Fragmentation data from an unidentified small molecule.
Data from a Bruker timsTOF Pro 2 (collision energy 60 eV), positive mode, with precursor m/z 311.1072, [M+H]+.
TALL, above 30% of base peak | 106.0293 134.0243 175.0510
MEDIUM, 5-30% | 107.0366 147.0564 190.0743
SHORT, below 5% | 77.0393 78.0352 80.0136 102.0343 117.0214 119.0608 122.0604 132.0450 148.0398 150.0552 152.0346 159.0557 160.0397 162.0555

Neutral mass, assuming [M+H]+: 311.1072 - 1.0073 = 310.0999 Da.
Taking C14H18N2O4S from the 56 candidates at 10 ppm (+3.9 ppm error, RDBE 7).
Main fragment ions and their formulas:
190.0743 C10H10N2O2+, loss of C4H9O2S
175.0510 C9H7N2O2+, loss of C5H12O2S
160.0397 C9H6NO2+, loss of C5H13NO2S
159.0557 C9H7N2O+, loss of C5H12O3S
147.0564 C8H7N2O+, loss of C6H12O3S
119.0608 C7H7N2+, loss of C7H12O4S
For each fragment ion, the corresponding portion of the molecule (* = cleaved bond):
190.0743 *Cc1nc2ccc(OC)cc2c(=O)[nH]1
175.0510 *c1nc2ccc(OC)cc2c(=O)[nH]1
159.0557 *Cc1nc2ccc(*)cc2c(=O)[nH]1
147.0564 *c1ccc2nc(*)[nH]c(=O)c2c1
Candidate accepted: CCCCS(=O)(=O)Cc1nc2ccc(OC)cc2c(=O)[nH]1, C14H18N2O4S.
